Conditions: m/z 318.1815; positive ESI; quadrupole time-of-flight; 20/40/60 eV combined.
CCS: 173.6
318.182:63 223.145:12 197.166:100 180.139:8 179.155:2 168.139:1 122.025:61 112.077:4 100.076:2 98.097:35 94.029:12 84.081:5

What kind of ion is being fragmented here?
[M+H]+
Determine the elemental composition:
C17H23N3O3
Annotate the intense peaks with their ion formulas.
197.166 C11H21N2O+; 122.025 C6H4NO2+; 98.097 C6H12N+
Diagnostic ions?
84.081 = tetrahydropyridinium (piperidine type)
Output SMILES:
O=C1CCCCN1CC1CCN(C(=O)c2ccc(O)nc2)CC1
Which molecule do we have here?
1-{[1-(6-hydroxypyridine-3-carbonyl)piperidin-4-yl]methyl}piperidin-2-one
